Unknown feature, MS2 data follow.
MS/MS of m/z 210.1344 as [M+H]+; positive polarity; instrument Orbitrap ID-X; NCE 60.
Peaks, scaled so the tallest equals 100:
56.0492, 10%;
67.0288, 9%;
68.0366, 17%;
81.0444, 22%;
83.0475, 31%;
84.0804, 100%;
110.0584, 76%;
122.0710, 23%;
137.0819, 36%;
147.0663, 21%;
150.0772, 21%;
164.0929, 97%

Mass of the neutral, [M+H]+ basis: 210.1344 - 1.0073 = 209.1271 Da
Only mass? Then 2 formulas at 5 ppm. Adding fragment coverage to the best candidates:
C9H15N5O -2.6 ppm, 95%
C8H19NO5 +3.8 ppm, 0%
C8H19NO5 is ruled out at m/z 164.0929, a fragment that C9H15N5O explains as C7H10N5+.
Going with C9H15N5O here - most fragments fit it, -2.6 ppm off, RDBE 5.
Fragment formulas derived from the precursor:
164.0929 C7H10N5+, loss of C2H6O
137.0819 C6H9N4+, loss of C3H7NO
110.0584 C4H6N4+, loss of C5H10NO
84.0804 C5H10N+, loss of C4H6N4O; tetrahydropyridinium (piperidine type)
83.0475 C3H5N3+, loss of C6H11N2O
Here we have minoxidil, C9H15N5O, whose SMILES is C1CCCN(c2cc(N)n(O)c(=N)n2)C1.
Class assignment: Organic nitrogen compounds > Organonitrogen compounds > Amines
